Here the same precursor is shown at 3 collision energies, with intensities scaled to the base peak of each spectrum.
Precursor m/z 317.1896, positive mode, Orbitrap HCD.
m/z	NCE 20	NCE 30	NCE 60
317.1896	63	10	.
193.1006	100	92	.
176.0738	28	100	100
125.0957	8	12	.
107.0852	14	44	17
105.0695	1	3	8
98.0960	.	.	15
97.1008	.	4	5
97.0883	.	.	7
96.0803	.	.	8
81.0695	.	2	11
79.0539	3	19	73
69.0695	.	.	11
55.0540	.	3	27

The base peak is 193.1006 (C7H17N2O2S+) when the collision energy is low and 176.0738 (C7H14NO2S+) when it is high.
1. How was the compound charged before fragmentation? [M+H]+
2. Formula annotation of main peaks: 193.1006 C7H17N2O2S+, 176.0738 C7H14NO2S+, 125.0957 C8H13O+, 107.0852 C8H11+, 98.0960 C6H12N+, 81.0695 C6H9+, 79.0539 C6H7+, 69.0695 C5H9+
3. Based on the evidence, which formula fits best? C15H28N2O3S
4. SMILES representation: CS(=O)(=O)N1CCC(CNC(=O)CCC2CCCC2)CC1
